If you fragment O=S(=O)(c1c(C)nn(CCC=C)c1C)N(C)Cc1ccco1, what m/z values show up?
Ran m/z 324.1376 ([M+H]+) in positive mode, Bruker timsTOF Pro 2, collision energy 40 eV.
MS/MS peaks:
big peaks, >30%: 150.1155 / 159.0227 / 244.1118 / 81.0342
mid-size peaks, 5-30%: 135.0920 / 109.0764 / 202.0651 / 149.1075 / 213.0697 / 165.1030 / 171.0224 / 242.0968 / 190.0651 / 110.0606 / 96.0687
small peaks, <5%: 123.0557 / 95.0610 / 122.0841 / 141.0124 / 215.0858
